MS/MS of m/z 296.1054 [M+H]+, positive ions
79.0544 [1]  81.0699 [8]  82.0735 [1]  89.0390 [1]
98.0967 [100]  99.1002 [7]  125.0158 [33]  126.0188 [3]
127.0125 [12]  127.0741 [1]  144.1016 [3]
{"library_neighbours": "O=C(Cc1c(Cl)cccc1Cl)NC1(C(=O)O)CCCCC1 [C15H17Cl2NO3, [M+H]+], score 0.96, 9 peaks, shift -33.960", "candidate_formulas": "C16H13F4N (-1.0 ppm), C15H18ClNO3 (+2.0 ppm), C10H19Cl2N5O (+4.9 ppm); 35 CHNOPSFCl formulas within 10 ppm", "formula": "C15H18ClNO3", "fragments": "125.0158 C7H6Cl+; 98.0967 C6H12N+; 81.0699 C6H9+", "diagnostic_ions": "125.0158 = chlorobenzyl", "groups": "carboxylic acid, amide, benzene ring, aryl chloride", "smiles": "O=C(Cc1ccc(Cl)cc1)NC1(C(=O)O)CCCCC1", "instrument": "Bruker timsTOF Pro 2", "collision_energy": "40 eV", "ccs": "163.2"}
